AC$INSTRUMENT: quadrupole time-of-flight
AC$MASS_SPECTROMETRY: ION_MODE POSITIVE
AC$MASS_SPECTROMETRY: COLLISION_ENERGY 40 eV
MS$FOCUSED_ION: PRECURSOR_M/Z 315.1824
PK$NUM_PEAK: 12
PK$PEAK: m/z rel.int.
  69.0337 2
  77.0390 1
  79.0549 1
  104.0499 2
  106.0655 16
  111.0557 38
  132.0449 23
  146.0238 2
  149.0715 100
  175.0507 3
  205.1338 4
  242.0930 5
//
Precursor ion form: [M+H]+
Theoretical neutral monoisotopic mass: 314.1743
Which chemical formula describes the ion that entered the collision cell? C17H23N4O2+
Top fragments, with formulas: 149.0715 C8H9N2O+, 132.0449 C8H6NO+, 111.0557 C5H7N2O+
Fragment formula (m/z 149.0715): C8H9N2O+
Which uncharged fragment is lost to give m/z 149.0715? C9H14N2O
Chemical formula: C17H22N4O2
What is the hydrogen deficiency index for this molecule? 9
Which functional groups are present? amide; aniline nitrogen; benzene ring
Output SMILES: CC(C)(C)NC(=O)c1ccc(NCc2nnc(C3CC3)o2)cc1
